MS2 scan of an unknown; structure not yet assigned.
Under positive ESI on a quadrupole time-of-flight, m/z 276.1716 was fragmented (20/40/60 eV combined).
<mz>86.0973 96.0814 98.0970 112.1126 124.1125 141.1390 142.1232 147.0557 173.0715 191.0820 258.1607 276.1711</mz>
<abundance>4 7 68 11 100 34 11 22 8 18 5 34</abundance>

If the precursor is [M+H]+, then M = 276.1716 - 1.0073 = 275.1643 Da.
Candidate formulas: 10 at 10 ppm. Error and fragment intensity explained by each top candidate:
C12H22FN3O3 -0.7 ppm, 80%
C8H21N9S +0.9 ppm, 83%
C15H21N3O2 +3.4 ppm, 99%
C10H22ClN7 +6.5 ppm, 87%
C8H18FN9O +9.0 ppm, 83%
Note: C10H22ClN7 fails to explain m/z 258.1607, but C15H21N3O2 accounts for it as C15H20N3O+.
The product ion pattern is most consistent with C15H21N3O2 (mass error +3.4 ppm, RDBE 7).
Fragment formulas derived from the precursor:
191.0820 C10H11N2O2+, loss of piperidine (C5H11N)
147.0557 C8H7N2O+, loss of C7H15NO
142.1232 C8H16NO+, loss of C7H6N2O
141.1390 C8H17N2+, loss of C7H5NO2
124.1125 C8H14N+, loss of C7H8N2O2
112.1126 C7H14N+, loss of C8H8N2O2
98.0970 C6H12N+, loss of C9H10N2O2
This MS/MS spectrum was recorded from OC(CNc1nc2ccccc2o1)CN1CCCCC1, which has the formula C15H21N3O2.
Record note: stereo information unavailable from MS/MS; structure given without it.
